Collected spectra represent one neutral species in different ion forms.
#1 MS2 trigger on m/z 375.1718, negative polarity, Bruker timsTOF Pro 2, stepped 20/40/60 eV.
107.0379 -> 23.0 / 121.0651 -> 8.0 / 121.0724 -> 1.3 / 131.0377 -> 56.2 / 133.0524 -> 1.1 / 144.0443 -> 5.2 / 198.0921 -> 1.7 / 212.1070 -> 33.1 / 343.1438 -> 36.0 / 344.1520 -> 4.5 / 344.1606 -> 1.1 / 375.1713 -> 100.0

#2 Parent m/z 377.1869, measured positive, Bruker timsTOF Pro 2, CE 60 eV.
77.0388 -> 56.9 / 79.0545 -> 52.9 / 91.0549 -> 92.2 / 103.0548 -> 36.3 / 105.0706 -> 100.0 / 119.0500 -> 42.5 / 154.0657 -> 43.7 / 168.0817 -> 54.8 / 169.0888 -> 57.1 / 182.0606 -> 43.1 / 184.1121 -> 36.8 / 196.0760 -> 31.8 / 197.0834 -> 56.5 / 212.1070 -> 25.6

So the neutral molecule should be 376.1791 from 375.1718 as [M-H]-, 376.1796 from 377.1869 as [M+H]+.
1. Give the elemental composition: C23H24N2O3
2. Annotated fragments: from the [M+H]+ precursor, 197.0834 C13H11NO+, 169.0888 C12H11N+, 105.0706 C8H9+, 91.0549 C7H7+, 77.0388 C6H5+
3. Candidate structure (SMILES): COCc1ccccc1C(=O)NCc1ccc(Oc2cc(C)ccc2C)nc1
4. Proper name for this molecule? N-{[6-(2,5-dimethylphenoxy)pyridin-3-yl]methyl}-2-(methoxymethyl)benzamide
